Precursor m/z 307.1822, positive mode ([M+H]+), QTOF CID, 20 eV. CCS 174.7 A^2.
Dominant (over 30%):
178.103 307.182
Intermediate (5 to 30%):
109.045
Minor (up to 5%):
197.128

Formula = C17H23FN2O2
Fragments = 178.103 C11H13FN+, 109.045 C7H6F+
Groups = amide; tertiary amine; benzene ring; pyrrolidine; aryl fluoride
Smiles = O=C(NCC1CCCO1)C1CCCN1Cc1ccc(F)cc1
